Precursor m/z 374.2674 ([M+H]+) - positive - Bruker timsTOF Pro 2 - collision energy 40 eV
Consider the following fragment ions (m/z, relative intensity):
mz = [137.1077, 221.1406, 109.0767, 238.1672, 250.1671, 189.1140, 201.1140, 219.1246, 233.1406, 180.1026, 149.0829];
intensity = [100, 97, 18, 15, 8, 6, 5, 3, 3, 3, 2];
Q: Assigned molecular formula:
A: C19H31N7O
Q: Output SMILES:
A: CCn1nc(C)c(CN(C)c2cc(N3CC(OC)CC3CN)ncn2)c1C
